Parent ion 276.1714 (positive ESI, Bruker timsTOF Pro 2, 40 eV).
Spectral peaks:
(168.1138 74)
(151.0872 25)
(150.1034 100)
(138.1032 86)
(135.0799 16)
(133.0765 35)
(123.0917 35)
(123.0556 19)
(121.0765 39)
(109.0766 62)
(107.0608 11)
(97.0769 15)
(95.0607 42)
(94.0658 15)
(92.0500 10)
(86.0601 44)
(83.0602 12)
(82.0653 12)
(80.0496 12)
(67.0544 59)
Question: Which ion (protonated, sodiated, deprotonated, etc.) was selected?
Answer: [M+H]+
Question: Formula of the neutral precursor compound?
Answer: C15H21N3O2
Question: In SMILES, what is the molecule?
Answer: Cn1cc(C2OCCC2NC(=O)CC2C=CCC2)cn1
